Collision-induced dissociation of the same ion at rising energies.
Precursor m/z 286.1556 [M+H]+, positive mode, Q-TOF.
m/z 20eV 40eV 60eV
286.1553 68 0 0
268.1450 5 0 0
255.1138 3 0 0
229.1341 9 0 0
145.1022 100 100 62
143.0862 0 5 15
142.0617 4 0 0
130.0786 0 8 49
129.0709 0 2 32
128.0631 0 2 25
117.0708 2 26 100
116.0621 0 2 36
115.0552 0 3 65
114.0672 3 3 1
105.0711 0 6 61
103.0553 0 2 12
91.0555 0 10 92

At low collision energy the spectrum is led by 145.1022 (C11H13+); at high energy, 117.0708 (C9H9+) takes over.
Q: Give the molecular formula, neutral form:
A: C16H19N3O2
Q: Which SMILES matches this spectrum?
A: CNC(=O)Cc1noc(C2(C)CCCc3ccccc32)n1
